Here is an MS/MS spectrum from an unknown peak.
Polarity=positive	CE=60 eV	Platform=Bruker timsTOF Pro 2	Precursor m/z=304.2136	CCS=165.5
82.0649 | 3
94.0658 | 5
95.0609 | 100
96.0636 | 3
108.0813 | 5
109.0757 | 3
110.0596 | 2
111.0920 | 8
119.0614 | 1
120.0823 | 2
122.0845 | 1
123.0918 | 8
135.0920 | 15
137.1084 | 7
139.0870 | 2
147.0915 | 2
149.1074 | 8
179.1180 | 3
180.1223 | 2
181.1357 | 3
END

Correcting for [M+H]+, the parent compound comes out at 304.2136 - 1.0073 = 303.2063 Da.
Against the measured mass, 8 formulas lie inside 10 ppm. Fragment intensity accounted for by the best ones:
C16H25N5O +1.4 ppm, 98%
C13H26FN5O2 -2.4 ppm, 82%
C14H30N3O2P -4.1 ppm, 81%
Of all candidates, C16H25N5O explains the product ions best (+1.4 ppm, RDBE 7).
Taking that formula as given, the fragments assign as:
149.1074 C9H13N2+, loss of C7H13N3O
137.1084 C8H13N2+, loss of C8H13N3O
135.0920 C8H11N2+, loss of C8H15N3O
123.0918 C7H11N2+, loss of C9H15N3O
111.0920 C6H11N2+, loss of C10H15N3O
95.0609 C5H7N2+, loss of C11H19N3O
94.0658 C6H8N+, loss of C10H18N4O
Fragment-to-structure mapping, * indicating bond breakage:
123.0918 *C(*)c1c(C)nn(C)c1C
111.0920 *c1c(C)nn(C)c1C
95.0609 *Cc1cnn(C)c1
We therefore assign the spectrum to c1(C)c(C2OCCC2CNCc2cnn(C)c2)c(C)nn1C, a compound of formula C16H25N5O.
